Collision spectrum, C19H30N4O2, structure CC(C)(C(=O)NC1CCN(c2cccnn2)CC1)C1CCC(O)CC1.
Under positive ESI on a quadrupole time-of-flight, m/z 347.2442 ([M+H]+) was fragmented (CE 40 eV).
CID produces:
67.0553   11 "C5H7+",
81.0709   48 "C6H9+",
108.0563   20 "C5H6N3+",
123.1175   100 "C9H15+",
162.1034   37 "C9H12N3+",
179.1298   85 "C9H15N4+",
329.2337   8 "C19H29N4O+",
347.2449   6 "C19H31N4O2+"
Ion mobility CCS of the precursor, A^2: 177.3
